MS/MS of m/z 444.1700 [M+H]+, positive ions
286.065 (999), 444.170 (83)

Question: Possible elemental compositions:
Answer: C21H25N5O4S (0.0 ppm), C19H27FN3O6P (+1.3 ppm), C15H26N9O3PS (+2.3 ppm); 99 CHNOPSFCl formulas within 5 ppm
Question: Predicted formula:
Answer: C21H25N5O4S
Question: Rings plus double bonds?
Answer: 12
Question: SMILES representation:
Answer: C(C)n1c(SCC(=O)N2CCN(C(=O)OCC)CC2)nc2c([nH]c3ccccc32)c1=O
Question: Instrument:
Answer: Orbitrap ID-X
Question: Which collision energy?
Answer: NCE 15%
